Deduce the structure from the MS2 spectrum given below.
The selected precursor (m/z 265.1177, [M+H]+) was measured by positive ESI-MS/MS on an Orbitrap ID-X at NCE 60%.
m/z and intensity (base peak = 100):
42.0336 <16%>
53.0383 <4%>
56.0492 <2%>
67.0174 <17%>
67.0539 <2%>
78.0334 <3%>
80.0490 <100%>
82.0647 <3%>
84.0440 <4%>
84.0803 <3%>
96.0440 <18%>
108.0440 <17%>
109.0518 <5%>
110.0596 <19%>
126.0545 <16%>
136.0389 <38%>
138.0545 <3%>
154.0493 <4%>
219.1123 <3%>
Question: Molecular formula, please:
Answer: C13H16N2O4
Question: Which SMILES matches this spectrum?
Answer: Cn1ccc(C(=O)N2CCCC(C(=O)O)C2)cc1=O
Question: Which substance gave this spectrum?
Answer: 1-(1-methyl-2-oxo-1,2-dihydropyridine-4-carbonyl)piperidine-3-carboxylic acid
